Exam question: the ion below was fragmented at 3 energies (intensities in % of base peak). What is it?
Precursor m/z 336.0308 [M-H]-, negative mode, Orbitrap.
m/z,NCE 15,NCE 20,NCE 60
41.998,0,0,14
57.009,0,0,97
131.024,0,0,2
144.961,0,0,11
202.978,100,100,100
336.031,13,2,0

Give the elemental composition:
C15H13Cl2N3O2
Predicted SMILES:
Cc1cccc(NC(=O)NNC(=O)c2ccc(Cl)c(Cl)c2)c1
